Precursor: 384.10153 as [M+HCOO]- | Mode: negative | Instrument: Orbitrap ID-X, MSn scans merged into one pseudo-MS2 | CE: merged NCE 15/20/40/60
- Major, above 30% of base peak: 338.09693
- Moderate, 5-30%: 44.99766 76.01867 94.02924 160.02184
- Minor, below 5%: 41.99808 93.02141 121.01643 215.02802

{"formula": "C18H17N3O2S", "fragments": "338.09693 C18H16N3O2S-, 215.02802 C11H7N2OS-, 160.02184 C9H6NS-, 94.02924 C5H4NO-, 76.01867 C5H2N-", "smiles": "CCOc1ccc(C(=O)NCc2cncc(-c3cccs3)c2)cn1"}
